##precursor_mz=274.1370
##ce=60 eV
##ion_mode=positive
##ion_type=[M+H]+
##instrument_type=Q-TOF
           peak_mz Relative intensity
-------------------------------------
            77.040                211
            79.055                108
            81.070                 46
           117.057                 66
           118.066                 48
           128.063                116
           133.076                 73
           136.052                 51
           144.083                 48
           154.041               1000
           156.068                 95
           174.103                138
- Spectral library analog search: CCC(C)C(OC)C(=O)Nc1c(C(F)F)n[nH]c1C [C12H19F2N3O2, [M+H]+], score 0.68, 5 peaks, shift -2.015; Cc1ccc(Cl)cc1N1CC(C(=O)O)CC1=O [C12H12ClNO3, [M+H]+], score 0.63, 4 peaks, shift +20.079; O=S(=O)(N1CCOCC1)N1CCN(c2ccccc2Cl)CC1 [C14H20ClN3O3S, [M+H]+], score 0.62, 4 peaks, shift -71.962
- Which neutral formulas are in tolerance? C15H19N3S (-0.9 ppm), C13H21FNO2P (+1.2 ppm), C12H17F2N3O2 (+3.1 ppm), C7H18ClF2N7 (+6.2 ppm), C14H24ClNS (-7.6 ppm); 14 CHNOPSFCl formulas within 10 ppm
- Anyone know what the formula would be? C12H17F2N3O2
- Identify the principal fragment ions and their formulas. 154.041 C6H5FN3O+, 81.070 C6H9+, 79.055 C6H7+
- Structure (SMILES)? OC1(CC(=O)Nc2c(C(F)F)n[nH]c2C)CCCC1
